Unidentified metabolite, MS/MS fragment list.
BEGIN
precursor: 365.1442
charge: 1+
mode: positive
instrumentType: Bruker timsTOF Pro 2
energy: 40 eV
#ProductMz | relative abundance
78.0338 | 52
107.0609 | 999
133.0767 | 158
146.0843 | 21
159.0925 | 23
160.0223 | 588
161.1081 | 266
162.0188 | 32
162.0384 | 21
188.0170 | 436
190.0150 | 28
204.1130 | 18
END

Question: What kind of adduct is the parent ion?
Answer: [M+H]+
Question: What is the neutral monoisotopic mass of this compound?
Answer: 364.1358
Question: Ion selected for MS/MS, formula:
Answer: C20H21N4OS+
Question: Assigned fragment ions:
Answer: 188.0170 C10H6NOS+, 161.1081 C10H13N2+, 160.0223 C9H6NS+, 133.0767 C8H9N2+, 107.0609 C6H7N2+, 78.0338 C5H4N+
Question: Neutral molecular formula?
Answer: C20H20N4OS
Question: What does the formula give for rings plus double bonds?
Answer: 13
Question: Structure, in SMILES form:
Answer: O=C(NC1CCN(c2ccccn2)CC1)c1cnc(-c2ccccc2)s1
